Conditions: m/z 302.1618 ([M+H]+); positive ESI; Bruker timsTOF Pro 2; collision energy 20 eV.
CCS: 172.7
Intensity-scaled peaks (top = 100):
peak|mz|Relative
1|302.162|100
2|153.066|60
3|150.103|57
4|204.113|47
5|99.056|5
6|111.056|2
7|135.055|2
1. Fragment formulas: 204.113 C11H14N3O+, 153.066 C7H9N2O2+, 150.103 C8H12N3+, 99.056 C4H7N2O+
2. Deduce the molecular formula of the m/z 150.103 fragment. C8H12N3+
3. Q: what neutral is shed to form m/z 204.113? C4H6N2O
4. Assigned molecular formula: C15H19N5O2
5. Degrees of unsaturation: 9
6. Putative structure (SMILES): Cc1cc(NC(=O)CCn2nc(C3CC3)nc2C2CC2)no1
